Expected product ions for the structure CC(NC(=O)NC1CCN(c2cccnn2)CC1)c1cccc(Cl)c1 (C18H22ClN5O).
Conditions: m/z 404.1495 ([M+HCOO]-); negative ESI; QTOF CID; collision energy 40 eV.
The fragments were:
203.0929:100[C10H11N4O-] 94.0411:32[C4H4N3-] 180.0234:18[C9H7ClNO-] 111.0030:12 177.1133:11[C9H13N4-] 177.1248:6 144.0463:6[C9H6NO-] 251.0946:5 149.0852:4 118.0410:4[C6H4N3-] 252.1003:4 178.0319:2
CCS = 204.0
